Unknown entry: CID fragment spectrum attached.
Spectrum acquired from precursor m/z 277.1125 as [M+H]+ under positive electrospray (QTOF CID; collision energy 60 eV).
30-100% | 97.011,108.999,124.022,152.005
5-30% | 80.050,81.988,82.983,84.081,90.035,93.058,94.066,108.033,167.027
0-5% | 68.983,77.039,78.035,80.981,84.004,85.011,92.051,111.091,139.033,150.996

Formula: C13H16N4OS
Smiles: CSc1ccc(NC(=O)N2CCC(C#N)CC2)nc1
Name: 4-cyano-N-[5-(methylsulfanyl)pyridin-2-yl]piperidine-1-carboxamide
